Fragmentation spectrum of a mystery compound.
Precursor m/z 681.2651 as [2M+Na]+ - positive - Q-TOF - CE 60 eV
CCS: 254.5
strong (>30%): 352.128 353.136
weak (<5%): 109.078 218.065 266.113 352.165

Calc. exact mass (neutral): 329.1376. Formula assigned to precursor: C34H38N6NaO8+. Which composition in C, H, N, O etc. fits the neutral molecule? C17H19N3O4. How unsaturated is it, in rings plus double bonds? 10. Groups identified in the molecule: amide, benzene ring, pyrazole. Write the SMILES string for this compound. Cn1cc(C2OCCCC2NC(=O)c2cccc3c2OCO3)cn1.
